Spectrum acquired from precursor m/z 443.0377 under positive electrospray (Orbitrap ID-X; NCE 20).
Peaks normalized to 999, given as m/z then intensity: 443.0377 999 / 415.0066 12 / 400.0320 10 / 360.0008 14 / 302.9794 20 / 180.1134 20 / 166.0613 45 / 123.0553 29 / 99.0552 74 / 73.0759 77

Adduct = [M+H]+
Formula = C16H16FIN4O2
Smiles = CN(C)C=Nc1cc(=O)n(C2CC2)c(=O)n1-c1ccc(I)cc1F
